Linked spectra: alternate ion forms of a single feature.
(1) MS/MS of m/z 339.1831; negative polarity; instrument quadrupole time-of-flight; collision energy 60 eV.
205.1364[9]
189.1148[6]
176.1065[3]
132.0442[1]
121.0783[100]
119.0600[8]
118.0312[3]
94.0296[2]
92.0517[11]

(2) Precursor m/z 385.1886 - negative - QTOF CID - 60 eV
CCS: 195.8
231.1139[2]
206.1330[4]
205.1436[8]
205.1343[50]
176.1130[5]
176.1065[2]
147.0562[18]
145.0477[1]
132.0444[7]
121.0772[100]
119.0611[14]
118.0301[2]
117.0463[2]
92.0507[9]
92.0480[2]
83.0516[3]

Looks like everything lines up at 340.1904 from 339.1831 as [M-H]-, 340.1904 from 385.1886 as [M+HCOO]- neutral.
{"formula": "C19H24N4O2", "fragments": "from the [M+HCOO]- precursor, 205.1343 C12H17N2O-; 147.0562 C8H7N2O-; 121.0772 C7H9N2-; 119.0611 C7H7N2-; 92.0507 C6H6N-", "smiles": "CC(C)CC(=O)Nc1cccc(CNC(=O)NCc2cccnc2)c1"}
